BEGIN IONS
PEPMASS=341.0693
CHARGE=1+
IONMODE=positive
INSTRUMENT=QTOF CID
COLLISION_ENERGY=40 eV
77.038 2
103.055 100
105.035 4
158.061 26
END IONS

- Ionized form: [M+H]+
- Best-fit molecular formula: C14H11F3N4OS
- Write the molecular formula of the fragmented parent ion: C14H12F3N4OS+
- Sum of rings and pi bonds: 10
- Structure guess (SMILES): FC(F)(F)c1nnc(SCc2ncc(-c3ccccc3)o2)n1C
- Record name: 4-methyl-3-{[(5-phenyl-1,3-oxazol-2-yl)methyl]sulfanyl}-5-(trifluoromethyl)-4H-1,2,4-triazole
